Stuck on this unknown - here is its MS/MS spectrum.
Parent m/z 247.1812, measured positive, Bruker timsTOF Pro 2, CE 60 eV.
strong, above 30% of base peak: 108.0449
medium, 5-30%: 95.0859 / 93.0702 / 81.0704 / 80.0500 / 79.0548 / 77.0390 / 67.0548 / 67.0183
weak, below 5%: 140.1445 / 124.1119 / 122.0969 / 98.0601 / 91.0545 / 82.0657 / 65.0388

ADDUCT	[M+H]+
NEUTRAL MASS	246.1732
FORMULA	C15H22N2O
SMILES	[nH]1ccc(C(=O)N2CCC3(CCCC3)CC2)c1C
